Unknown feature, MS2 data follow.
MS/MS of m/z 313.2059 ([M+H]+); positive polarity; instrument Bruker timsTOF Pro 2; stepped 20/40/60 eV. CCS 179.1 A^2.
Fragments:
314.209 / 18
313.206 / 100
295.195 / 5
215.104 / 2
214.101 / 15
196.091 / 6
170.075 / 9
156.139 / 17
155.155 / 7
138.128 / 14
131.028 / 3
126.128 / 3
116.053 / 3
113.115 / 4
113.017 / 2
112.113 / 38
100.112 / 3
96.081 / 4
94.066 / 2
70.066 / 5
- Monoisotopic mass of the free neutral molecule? 312.1984
- What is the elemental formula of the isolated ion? C15H29N4OS+
- m/z 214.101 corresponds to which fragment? C9H16N3OS+
- Anyone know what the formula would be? C15H28N4OS
- Compute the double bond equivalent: 4
- Report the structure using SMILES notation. CC1CCN(CC(O)CNc2nc(C(C)(C)C)ns2)CC1
